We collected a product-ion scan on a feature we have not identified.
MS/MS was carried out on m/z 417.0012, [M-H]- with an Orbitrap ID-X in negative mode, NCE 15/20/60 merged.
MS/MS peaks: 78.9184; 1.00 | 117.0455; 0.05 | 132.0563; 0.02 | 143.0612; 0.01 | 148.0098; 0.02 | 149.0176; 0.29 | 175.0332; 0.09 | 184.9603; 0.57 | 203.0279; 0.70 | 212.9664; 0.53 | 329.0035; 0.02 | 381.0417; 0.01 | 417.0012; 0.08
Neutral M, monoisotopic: 418.0099
Anything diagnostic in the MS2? 78.9184 = bromide
Based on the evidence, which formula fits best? C17H15BrN4O2S
SMILES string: CC(Sc1nc2ccccc2[nH]1)C(=O)NN=Cc1cc(Br)ccc1O
Common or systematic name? KH7
